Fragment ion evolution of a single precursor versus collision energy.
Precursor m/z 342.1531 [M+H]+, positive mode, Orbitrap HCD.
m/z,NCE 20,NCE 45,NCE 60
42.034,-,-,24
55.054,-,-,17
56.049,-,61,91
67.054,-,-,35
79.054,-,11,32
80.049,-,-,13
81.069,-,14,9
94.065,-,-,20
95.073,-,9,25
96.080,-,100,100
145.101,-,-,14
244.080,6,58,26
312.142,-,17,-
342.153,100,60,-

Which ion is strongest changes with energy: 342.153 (C15H19F3N5O+) at the low end, 96.080 (C6H10N+) at the high end.
Annotate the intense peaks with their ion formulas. 312.142 C14H17F3N5+, 244.080 C9H9F3N5+, 96.080 C6H10N+, 94.065 C6H8N+, 81.069 C6H9+, 80.049 C5H6N+, 79.054 C6H7+, 67.054 C5H7+. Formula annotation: C15H18F3N5O. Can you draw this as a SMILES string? C1CC2(CCO2)CCN1c1nn2c(C(F)(F)F)nnc2c(C)c1C.
